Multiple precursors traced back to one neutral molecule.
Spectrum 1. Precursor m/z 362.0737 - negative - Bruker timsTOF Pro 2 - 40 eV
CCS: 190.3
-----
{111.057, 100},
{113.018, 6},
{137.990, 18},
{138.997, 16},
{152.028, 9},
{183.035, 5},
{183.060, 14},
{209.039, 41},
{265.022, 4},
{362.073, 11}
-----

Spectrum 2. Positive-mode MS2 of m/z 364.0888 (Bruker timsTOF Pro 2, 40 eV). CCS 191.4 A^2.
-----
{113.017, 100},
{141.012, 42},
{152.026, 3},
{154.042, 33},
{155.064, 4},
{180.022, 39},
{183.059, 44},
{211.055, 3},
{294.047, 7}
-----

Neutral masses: 363.0810 from 362.0737 as [M-H]-, 363.0815 from 364.0888 as [M+H]+.
Formula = C17H18ClN3O2S
Fragments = from the [M+H]+ precursor, 183.059 C8H11N2OS+, 180.022 C9H7ClNO+, 154.042 C8H9ClN+, 141.012 C5H5N2OS+, 113.017 C4H5N2S+
Smiles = CC(C)C(=O)Nc1nc(CC(=O)N2CCc3c(Cl)cccc32)cs1
